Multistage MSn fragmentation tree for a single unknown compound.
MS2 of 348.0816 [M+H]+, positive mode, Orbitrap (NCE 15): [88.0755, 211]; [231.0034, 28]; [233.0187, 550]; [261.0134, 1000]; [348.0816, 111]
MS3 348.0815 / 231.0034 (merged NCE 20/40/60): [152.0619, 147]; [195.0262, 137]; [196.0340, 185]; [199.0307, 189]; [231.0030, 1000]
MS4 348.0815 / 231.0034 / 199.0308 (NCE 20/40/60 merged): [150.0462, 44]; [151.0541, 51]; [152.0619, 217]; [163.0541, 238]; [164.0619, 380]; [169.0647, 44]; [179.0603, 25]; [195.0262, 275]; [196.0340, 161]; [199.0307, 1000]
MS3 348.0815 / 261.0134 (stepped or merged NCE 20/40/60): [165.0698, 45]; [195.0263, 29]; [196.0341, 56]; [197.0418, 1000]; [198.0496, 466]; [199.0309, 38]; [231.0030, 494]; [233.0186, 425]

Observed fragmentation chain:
C18H19ClNO2S+, minus C5H11NO2 gives C13H8ClS+, minus S gives C13H8Cl+
C18H19ClNO2S+, minus C4H9NO gives C14H10ClOS+
Q: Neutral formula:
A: C18H18ClNO2S
Q: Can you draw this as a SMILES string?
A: O=C(Cc1cc(Cl)ccc1Sc1ccccc1)N1CCOCC1
Q: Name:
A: 4-{[5-chloro-2-(phenylsulfanyl)phenyl]acetyl}morpholine
